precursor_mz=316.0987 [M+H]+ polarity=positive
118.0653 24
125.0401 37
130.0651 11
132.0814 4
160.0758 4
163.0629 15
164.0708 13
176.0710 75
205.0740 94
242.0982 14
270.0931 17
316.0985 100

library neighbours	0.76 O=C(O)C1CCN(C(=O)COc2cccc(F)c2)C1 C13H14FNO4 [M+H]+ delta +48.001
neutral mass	315.0907
candidate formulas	C10H20ClFN3O3P (-0.2 ppm), C11H20Cl2FN3O2 (-0.8 ppm), C17H14FNO4 (+2.3 ppm), C12H24Cl2NO2P (-2.4 ppm), C10H19F2N3O2S2 (+8.7 ppm); 53 CHNOPSFCl formulas within 10 ppm
formula	C17H14FNO4
fragments	270.0931 C16H13FNO2+; 242.0982 C15H13FNO+; 176.0710 C10H10NO2+; 164.0708 C9H10NO2+; 163.0629 C9H9NO2+; 130.0651 C9H8N+; 125.0401 C7H6FO+; 118.0653 C8H8N+
groups	carboxylic acid, amide, benzene ring, aryl fluoride
name	1-[2-(4-fluorophenoxy)acetyl]-2,3-dihydro-1H-indole-3-carboxylic acid
smiles	O=C(O)C1CN(C(=O)COc2ccc(F)cc2)c2ccccc21
instrument	Bruker timsTOF Pro 2
collision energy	20 eV
ccs	172.1
